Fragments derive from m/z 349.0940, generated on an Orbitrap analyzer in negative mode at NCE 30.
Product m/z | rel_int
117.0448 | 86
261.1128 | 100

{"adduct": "[M-H]-", "candidate_formulas": "C11H24Cl2N2O6 (+0.4 ppm), C18H14N4O4 (-0.7 ppm), C15H15FN4O5 (-3.9 ppm), C18H17ClF2N2O (+4.4 ppm), C17H17F2N2O2P (+4.9 ppm); 53 CHNOPSFCl formulas within 5 ppm", "formula": "C18H14N4O4", "groups": "carboxylic acid; aniline nitrogen; benzene ring; pyrimidine", "smiles": "OC(=O)c1cccc(Nc2ccnc(Nc3ccccc3C(=O)O)n2)c1"}
